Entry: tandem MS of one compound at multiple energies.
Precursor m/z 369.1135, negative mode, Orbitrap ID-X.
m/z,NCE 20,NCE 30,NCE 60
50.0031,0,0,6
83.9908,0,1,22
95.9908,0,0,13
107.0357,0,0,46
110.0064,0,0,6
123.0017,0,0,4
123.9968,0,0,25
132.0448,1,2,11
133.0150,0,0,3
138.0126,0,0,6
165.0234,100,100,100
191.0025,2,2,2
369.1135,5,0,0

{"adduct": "[M-H]-", "formula": "C17H18N6O2S", "smiles": "CN(C)C(=O)Cc1ccccc1NC(=O)Nc1cn[nH]c1-c1nccs1"}
